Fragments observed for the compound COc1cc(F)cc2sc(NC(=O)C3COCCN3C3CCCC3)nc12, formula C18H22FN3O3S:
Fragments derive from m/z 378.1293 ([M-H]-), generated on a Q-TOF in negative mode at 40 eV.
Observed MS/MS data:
- 30-100%: 208.983 [C8H2FN2O2S-]
- 5-30%: 181.996 [C7H3FN2OS-]	197.020 [C8H6FN2OS-]	378.130 [C18H21FN3O3S-]
- 0-5%: 180.988 [C7H2FN2OS-]
